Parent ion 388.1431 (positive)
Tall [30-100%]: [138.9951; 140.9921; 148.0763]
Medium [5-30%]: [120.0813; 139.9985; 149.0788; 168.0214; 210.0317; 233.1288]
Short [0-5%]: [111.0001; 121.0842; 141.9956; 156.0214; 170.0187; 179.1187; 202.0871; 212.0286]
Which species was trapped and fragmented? [M+H]+
Elemental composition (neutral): C20H22ClN3O3
Which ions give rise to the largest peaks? 148.0763 C9H10NO+, 138.9951 C7H4ClO+, 120.0813 C8H10N+
Structure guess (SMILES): CNC(=O)c1ccc(CN(C)C(=O)CCNC(=O)c2ccccc2Cl)cc1
MS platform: Bruker timsTOF Pro 2
Which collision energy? 40 eV
CCS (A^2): 180.8
